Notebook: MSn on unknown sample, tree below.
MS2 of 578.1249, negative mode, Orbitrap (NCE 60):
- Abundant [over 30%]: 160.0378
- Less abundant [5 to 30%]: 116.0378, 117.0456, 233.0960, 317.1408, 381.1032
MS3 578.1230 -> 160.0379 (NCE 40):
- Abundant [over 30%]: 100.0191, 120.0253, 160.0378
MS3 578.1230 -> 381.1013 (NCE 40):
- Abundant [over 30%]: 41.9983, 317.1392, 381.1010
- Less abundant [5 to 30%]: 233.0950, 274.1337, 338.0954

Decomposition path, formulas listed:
C26H24ClF3N5O3S- -(C19H19ClN4O3S)-> C7H5F3N-
Which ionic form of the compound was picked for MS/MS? [M+Cl]-
Give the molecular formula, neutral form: C26H24F3N5O3S
Library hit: PTUPB
Give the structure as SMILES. NS(=O)(=O)c1ccc(-n2nc(CCCNC(=O)Nc3ccc(C(F)(F)F)cc3)cc2-c2ccccc2)cc1
